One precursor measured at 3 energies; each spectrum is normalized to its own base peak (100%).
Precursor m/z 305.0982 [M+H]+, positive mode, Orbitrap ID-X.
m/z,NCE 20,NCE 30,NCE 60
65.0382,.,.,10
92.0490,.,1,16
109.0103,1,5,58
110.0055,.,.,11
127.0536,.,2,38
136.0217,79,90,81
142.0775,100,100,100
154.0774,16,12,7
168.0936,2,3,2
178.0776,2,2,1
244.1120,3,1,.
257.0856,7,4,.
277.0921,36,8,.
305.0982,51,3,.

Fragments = 154.0774 C7H9FN3+, 142.0775 C6H9FN3+, 92.0490 C6H6N+
Formula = C13H13FN6S
Smiles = CCc1ncnc(NCc2cn(-c3cccs3)nn2)c1F
